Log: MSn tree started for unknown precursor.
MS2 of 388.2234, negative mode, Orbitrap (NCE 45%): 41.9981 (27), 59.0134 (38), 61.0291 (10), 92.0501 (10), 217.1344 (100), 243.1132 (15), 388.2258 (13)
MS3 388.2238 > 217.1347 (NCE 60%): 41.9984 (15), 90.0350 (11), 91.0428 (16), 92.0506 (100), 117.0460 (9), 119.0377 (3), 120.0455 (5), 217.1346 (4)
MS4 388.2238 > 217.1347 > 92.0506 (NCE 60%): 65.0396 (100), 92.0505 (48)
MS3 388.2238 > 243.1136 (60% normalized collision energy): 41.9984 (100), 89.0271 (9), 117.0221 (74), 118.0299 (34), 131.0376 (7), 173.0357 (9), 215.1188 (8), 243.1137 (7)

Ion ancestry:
C21H30N3O4- -(C8H13NO3)-> C13H17N2O- -(C7H11NO)-> C6H6N-
C21H30N3O4- -(C7H15NO2)-> C14H15N2O2-
Which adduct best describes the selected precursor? [M-H]-
Top-ranked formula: C21H31N3O4
Annotated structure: C1CCCN(C(=O)c2ccc(NC(=O)N3CCC(OCCO)CC3)cc2)CC1
